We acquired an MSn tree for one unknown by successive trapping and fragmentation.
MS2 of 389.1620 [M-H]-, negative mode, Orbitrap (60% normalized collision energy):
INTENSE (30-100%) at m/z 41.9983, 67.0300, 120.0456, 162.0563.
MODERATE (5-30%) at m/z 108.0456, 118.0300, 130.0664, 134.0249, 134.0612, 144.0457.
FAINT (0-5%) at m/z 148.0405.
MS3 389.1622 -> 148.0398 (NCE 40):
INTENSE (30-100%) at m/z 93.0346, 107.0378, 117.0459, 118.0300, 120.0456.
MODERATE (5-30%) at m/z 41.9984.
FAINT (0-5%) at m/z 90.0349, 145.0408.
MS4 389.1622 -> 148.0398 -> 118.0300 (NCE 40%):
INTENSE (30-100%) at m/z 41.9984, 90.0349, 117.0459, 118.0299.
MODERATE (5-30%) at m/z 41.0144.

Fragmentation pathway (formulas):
C22H21N4O3- -(C14H15N3O)-> C8H6NO2- -(CH2O)-> C7H4NO-
FORMULA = C22H22N4O3
SMILES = CC1Oc2ccccc2N(CC(=O)NCc2ccccc2Cn2ccnc2)C1=O
